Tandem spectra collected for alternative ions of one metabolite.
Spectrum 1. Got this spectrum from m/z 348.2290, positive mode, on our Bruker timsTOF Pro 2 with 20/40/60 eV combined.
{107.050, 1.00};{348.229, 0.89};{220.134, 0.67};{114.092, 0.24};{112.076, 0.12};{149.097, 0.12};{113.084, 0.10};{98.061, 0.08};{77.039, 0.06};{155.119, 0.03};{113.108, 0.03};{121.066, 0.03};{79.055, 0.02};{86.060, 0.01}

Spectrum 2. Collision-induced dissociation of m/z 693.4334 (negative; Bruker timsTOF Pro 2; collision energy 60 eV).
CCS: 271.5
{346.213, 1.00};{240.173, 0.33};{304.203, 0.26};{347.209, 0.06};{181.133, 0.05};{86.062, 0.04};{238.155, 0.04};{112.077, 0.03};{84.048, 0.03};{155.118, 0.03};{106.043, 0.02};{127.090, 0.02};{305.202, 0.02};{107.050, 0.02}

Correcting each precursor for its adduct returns 347.2217 from 348.2290 as [M+H]+; 347.2203 from 693.4334 as [2M-H]-.
Formula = C19H29N3O3
Fragments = from the [2M-H]- precursor, 346.213 C19H28N3O3-; 304.203 C17H26N3O2-; 240.173 C12H22N3O2-; 181.133 C10H17N2O-; 86.062 C4H8NO-
Smiles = CC(=O)N1CCN(CCNC(=O)C(C)(C)Cc2ccc(O)cc2)CC1
